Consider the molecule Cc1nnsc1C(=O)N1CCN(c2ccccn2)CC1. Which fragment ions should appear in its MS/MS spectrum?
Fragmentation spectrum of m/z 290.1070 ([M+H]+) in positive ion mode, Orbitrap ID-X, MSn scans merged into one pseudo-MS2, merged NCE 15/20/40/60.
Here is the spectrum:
ABUNDANT: [70.9949, 98.9898, 147.0916 [C9H11N2+], 162.1026 [C9H12N3+], 168.0478]
LESS ABUNDANT: [44.9793, 68.0494 [C4H6N+], 78.0338 [C5H4N+], 83.0603 [C4H7N2+], 84.0681 [C4H8N2+], 95.0603 [C5H7N2+], 96.0443 [C5H6NO+], 107.0604 [C6H7N2+], 119.0603 [C7H7N2+], 121.0760 [C7H9N2+], 134.0713 [C7H8N3+], 142.0322, 190.0977 [C10H12N3O+], 206.0749, 262.1012]
